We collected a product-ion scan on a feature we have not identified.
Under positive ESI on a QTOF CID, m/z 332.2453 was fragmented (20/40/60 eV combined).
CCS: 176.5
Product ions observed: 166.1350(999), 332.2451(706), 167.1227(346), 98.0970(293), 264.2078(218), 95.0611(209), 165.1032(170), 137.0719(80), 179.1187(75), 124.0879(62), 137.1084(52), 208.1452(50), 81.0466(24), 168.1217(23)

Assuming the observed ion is [M+H]+, M is 332.2453 - 1.0073 = 331.2380 Da.
8 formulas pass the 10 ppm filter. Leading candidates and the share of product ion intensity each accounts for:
C15H30FN5O2 -1.0 ppm, 76%
C18H29N5O +2.5 ppm, 85%
C15H33N5OS -7.7 ppm, 75%
Fragment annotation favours C18H29N5O, with a +2.5 ppm error and RDBE of 7.
Product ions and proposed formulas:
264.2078 C15H26N3O+, loss of C3H4N2
179.1187 C10H15N2O+, loss of C8H15N3
166.1350 C9H16N3+, loss of C9H14N2O
165.1032 C9H13N2O+, loss of C9H17N3
137.0719 C7H9N2O+, loss of C11H21N3
98.0970 C6H12N+, loss of C12H18N4O
95.0611 C5H7N2+, loss of C13H23N3O
The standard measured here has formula C18H29N5O and structure c1cc(C2OCCCC2CNC(Cn2cccn2)C(C)C)n(C)n1.
No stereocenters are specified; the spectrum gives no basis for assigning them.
